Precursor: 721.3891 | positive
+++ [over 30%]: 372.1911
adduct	[2M+Na]+
neutral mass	349.2002
formula	C18H27N3O4
precursor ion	C36H54N6NaO8+
instrument	Bruker timsTOF Pro 2
collision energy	60 eV
ccs	272.2
